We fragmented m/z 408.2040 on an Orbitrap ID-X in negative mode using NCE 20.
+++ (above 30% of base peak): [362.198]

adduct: [M+HCOO]-
candidate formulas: C21H25N5O (-0.3 ppm), C21H33NS2 (+1.0 ppm), C13H27ClFN9 (-1.1 ppm), C18H26FN5O2 (-3.5 ppm), C10H28ClF2N9O (-4.2 ppm); 16 CHNOPSFCl formulas within 5 ppm
formula: C21H25N5O
precursor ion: C22H26N5O3-
neutral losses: CH2O2 (formic acid from the adduct) to 362.198
rdbe: 12
groups: amide, benzene ring, imidazole, pyrazole
smiles: O=C(Nc1ccc2[nH]ncc2c1)C1CCn2c(cnc2C2CCCCC2)C1
